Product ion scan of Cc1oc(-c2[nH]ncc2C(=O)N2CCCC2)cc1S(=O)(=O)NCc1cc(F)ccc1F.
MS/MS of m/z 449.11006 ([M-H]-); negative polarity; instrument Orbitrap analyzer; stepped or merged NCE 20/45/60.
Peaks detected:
major (> 30 %): m/z 63.96200 64.96982 113.02039 206.00900 242.09329 449.10997
moderate (5–30 %): m/z 164.08232 172.02735 202.09799 203.99305 244.10870
minor (≤ 5 %): m/z 187.99841
